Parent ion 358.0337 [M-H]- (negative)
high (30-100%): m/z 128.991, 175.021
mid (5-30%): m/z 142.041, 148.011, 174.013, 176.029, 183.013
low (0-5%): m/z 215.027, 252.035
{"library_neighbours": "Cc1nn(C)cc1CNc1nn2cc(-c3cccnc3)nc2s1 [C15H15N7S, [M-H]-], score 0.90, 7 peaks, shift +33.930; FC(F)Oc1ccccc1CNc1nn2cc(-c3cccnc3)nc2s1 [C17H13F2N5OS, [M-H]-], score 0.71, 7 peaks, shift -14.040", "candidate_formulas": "C10H19Cl2N5OS2 (+0.5 ppm), C16H11ClFN5S (+0.6 ppm), C9H19ClN5O2PS2 (+1.0 ppm); 134 CHNOPSFCl formulas within 10 ppm", "formula": "C16H11ClFN5S", "smiles": "Fc1cccc(Cl)c1CNc1nn2cc(-c3cccnc3)nc2s1", "instrument": "Bruker timsTOF Pro 2", "collision_energy": "40 eV", "ccs": "184.8"}
